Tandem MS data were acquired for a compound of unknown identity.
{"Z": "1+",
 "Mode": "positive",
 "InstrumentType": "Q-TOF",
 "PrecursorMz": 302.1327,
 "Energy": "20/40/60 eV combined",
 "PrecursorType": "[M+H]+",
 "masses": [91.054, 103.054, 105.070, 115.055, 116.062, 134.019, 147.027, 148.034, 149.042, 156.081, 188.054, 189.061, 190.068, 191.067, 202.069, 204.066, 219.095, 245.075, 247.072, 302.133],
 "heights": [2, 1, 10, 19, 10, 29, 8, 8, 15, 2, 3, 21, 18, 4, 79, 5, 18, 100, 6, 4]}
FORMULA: C16H19N3OS
SMILES: Cc1sc(CCNC(=O)NC2CC2)nc1-c1ccccc1
